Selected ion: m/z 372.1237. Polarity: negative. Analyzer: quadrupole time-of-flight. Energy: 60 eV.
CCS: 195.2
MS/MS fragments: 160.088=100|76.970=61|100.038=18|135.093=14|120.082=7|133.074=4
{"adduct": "[M+HCOO]-", "formula": "C14H21N3O4S", "fragments": "160.088 C9H10N3-, 135.093 C8H11N2-, 76.970 CHO2S-", "name": "1-{[3-(N-methylmethanesulfonamido)phenyl]methyl}-3-(3-methyloxetan-3-yl)urea", "smiles": "CN(c1cccc(CNC(=O)NC2(C)COC2)c1)S(C)(=O)=O"}
